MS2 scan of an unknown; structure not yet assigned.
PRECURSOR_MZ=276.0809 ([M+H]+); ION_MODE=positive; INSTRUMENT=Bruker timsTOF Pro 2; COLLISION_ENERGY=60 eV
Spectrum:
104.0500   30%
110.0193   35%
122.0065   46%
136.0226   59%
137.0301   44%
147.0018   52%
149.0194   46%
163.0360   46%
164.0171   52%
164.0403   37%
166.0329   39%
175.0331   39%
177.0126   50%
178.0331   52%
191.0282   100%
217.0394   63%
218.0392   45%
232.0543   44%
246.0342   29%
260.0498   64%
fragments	260.0498 C12H10N3O2S+, 191.0282 C9H7N2OS+, 178.0331 C9H8NOS+
formula	C13H13N3O2S
smiles	CC(C)(C)c1cc2c(=O)[nH]c(-c3ccon3)nc2s1
